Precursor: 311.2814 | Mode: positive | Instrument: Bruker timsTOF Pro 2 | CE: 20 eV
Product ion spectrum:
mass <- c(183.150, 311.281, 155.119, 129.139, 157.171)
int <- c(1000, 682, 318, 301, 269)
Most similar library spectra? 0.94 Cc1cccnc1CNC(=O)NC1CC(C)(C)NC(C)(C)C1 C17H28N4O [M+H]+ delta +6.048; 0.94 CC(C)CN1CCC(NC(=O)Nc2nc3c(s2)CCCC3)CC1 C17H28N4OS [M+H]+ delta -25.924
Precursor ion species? [M+H]+
Exact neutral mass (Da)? 310.2733
Candidate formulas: C17H34N4O (+2.8 ppm), C10H31FN10 (+7.7 ppm)
What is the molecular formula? C17H34N4O
Which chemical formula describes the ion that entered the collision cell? C17H35N4O+
Fragment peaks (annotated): 183.150 C10H19N2O+; 157.171 C9H21N2+; 155.119 C8H15N2O+; 129.139 C7H17N2+
SMILES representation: CN(C)CC1(CNC(=O)NC2CCC(N(C)C)C2)CCCC1
